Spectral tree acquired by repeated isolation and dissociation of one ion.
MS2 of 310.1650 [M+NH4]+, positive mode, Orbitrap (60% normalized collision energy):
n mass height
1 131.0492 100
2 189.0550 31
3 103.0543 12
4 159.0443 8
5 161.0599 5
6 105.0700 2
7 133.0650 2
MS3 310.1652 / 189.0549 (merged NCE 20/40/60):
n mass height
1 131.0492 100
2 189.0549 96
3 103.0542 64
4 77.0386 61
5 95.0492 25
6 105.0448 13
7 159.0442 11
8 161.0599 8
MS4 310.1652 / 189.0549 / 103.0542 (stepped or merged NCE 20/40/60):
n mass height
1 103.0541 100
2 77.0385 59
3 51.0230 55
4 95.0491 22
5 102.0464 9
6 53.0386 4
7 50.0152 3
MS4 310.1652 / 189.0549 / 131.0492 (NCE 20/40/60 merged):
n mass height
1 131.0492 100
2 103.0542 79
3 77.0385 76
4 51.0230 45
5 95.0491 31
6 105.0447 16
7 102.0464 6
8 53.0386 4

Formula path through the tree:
C16H24NO5+, minus C5H15NO2 gives C11H9O3+, minus C3H2O3 gives C8H7+
C16H24NO5+, minus C5H15NO2 gives C11H9O3+, minus C2H2O2 gives C9H7O+
- Which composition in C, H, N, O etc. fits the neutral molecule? C16H20O5
- What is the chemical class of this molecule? Phenylpropanoids and polyketides / Coumarins and derivatives
- Proposed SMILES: COc1ccc2ccc(=O)oc2c1CC(O)C(C)(C)OC
- Substance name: 8-(2-hydroxy-3-methoxy-3-methylbutyl)-7-methoxychromen-2-one
